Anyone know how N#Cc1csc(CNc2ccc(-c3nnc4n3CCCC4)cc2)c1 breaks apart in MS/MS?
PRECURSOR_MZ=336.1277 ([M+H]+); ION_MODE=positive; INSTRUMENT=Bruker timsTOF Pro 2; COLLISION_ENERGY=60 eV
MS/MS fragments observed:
mz  Relative  assignment
91.042  10  C6H5N+
92.050  6  C6H6N+
118.053  46
122.006  8  C6H4NS+
133.064  10
145.067  5
146.072  13
147.079  9
159.080  12  C9H9N3+
160.087  17
172.078  54
173.082  33  C9H9N4+
186.103  69  C11H12N3+
187.110  100  C11H13N3+
213.114  14  C12H13N4+
214.122  89  C12H14N4+
